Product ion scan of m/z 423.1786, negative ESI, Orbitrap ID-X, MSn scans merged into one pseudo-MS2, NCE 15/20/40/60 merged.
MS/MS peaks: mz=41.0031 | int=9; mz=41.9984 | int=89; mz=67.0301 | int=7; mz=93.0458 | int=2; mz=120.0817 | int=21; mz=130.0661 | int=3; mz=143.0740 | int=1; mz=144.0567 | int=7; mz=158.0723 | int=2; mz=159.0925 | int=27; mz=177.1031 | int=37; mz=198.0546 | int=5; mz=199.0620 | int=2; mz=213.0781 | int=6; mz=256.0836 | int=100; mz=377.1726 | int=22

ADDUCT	[M+HCOO]-
FRAGMENTS	256.0836 C12H10N5O2-, 177.1031 C10H13N2O-, 41.9984 CNO-
FORMULA	C20H22N6O2
RDBE	13
GROUPS	amide, urea, benzene ring, pyridine, imidazole
SMILES	Cc1cccc(C)c1NC(=O)CNC(=O)NCc1ccnc(-n2ccnc2)c1
